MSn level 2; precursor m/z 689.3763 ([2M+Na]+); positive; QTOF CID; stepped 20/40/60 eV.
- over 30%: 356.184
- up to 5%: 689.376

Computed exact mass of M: 333.1940. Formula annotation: C19H27NO4. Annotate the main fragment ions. 356.184 C19H27NNaO4+.
